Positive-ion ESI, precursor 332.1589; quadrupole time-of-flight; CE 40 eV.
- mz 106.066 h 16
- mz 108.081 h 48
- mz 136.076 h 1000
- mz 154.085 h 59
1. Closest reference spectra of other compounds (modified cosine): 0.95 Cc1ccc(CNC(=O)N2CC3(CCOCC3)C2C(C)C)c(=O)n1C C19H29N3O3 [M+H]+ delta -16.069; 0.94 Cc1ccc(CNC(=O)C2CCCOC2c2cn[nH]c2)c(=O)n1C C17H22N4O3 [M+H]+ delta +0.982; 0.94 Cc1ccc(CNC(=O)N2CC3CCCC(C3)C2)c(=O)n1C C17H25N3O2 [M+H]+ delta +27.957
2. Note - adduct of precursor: [M+H]+
3. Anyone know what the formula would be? C15H20F3N3O2
4. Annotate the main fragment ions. 154.085 C6H11F3N+; 108.081 C7H10N+
5. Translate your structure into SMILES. Cc1ccc(CNC(=O)N2CCCC(C(F)(F)F)C2)c(=O)n1C
6. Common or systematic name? N-[(1,6-dimethyl-2-oxo-1,2-dihydropyridin-3-yl)methyl]-3-(trifluoromethyl)piperidine-1-carboxamide
